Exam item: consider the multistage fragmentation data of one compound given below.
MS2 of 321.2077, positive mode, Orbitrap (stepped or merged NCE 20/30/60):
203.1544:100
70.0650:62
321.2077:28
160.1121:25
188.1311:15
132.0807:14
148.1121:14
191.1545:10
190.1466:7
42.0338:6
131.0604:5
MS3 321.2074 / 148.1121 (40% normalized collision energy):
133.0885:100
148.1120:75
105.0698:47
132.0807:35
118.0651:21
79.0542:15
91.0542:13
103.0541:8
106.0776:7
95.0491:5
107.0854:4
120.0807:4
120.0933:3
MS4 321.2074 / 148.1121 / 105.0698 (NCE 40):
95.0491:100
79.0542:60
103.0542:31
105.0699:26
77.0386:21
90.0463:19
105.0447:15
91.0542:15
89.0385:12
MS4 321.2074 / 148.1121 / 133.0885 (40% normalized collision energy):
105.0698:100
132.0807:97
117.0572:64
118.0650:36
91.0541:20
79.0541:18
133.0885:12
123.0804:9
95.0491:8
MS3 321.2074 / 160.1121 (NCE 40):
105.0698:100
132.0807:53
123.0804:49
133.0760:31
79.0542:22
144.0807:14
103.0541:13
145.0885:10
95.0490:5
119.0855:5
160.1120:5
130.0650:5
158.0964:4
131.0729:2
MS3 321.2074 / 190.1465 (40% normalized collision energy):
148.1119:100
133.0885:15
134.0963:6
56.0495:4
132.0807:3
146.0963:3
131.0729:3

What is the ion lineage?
C20H25N4+, minus C10H11N3 gives C10H14N+, minus C2H5N gives C8H9+
C20H25N4+, minus C10H11N3 gives C10H14N+, minus CH3 gives C9H11N+
C20H25N4+, minus C9H11N3 gives C11H14N+
C20H25N4+, minus C8H7N2 gives C12H18N2+
Question: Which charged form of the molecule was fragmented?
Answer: [M+H]+
Question: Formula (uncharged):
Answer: C20H24N4
Question: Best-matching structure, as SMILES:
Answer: Cc1ccc(N2CCN(Cc3nc4ccccc4[nH]3)CC2)cc1C
